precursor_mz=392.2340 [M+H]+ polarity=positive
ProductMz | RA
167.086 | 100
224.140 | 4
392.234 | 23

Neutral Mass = 391.2260
Candidate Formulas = C17H34F4NO2P (+1.0 ppm), C13H32ClF2N7O2 (-1.7 ppm), C24H29N3O2 (+1.9 ppm), C22H34NO3P (-2.3 ppm), C19H30ClN7 (+4.1 ppm); 45 CHNOPSFCl formulas within 10 ppm
Formula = C24H29N3O2
Groups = alcohol, tertiary amine, benzene ring, piperidine, pyrazole
Smiles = OC(COC(c1ccccc1)c1ccccc1)CN1CCC(c2ccn[nH]2)CC1
Instrument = Bruker timsTOF Pro 2
Collision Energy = 20 eV
Ccs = 193.8
